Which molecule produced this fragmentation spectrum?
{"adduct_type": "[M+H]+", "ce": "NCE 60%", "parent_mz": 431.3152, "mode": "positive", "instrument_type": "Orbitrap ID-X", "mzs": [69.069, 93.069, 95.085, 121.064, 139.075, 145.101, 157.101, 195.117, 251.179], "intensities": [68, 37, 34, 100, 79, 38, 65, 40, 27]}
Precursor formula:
C27H43O4+
Propose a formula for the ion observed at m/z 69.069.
C5H9+
Fingerprint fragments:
69.069 = prenyl cation
What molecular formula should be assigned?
C27H42O4
Rings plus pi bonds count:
7
Functional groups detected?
alcohol, steroid-type tetracycle
What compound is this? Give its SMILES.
CC1CCC2(OC1)OC1CC3C4CC=C5CC(O)CC(O)C5(C)C4CCC3(C)C1C2C
So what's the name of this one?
(25RS)-Ruscogenin
Most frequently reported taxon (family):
Asparagaceae
